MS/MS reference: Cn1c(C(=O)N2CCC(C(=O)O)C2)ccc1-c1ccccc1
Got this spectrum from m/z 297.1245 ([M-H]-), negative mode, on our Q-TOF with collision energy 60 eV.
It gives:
101.0384 8
115.0549 2
140.0482 3
140.0519 7
154.0662 100
156.0831 2
Collision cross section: 184.9
